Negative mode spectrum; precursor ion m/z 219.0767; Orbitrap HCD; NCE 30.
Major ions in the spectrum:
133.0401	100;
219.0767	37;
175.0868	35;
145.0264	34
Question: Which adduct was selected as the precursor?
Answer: [M-H]-
Question: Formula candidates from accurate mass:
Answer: C6H13ClN6O (+0.2 ppm), C6H12F4N2O2 (+2.2 ppm), C9H14F2N2S (-2.7 ppm), C11H12N2O3 (-3.7 ppm), C11H15ClF2 (+4.3 ppm)
Question: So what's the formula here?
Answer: C11H12N2O3
Question: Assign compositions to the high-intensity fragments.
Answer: 175.0868 C10H11N2O-, 133.0401 C7H5N2O-
Question: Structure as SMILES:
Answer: O=C(O)C1CC(=O)N(Cc2ccccn2)C1
